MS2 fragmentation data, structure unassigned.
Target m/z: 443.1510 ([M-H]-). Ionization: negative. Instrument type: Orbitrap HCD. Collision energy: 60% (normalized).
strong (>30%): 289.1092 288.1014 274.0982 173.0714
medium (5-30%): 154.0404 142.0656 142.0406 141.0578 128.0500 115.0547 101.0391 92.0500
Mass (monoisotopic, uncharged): 444.1598. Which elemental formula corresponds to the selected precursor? C25H20FN4O3-. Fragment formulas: 289.1092 C17H13N4O-; 274.0982 C17H12N3O-; 173.0714 C10H9N2O-; 92.0500 C6H6N-. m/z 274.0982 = C17H12N3O-. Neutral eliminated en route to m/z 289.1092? C8H7FO2. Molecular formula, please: C25H21FN4O3. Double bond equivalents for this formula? 17. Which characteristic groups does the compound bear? amide; methoxy; benzene ring; pyrazole; aryl fluoride. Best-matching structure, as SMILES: COc1cccc(C(=O)NN=C(c2ccccc2F)c2c(C)[nH]n(-c3ccccc3)c2=O)c1.
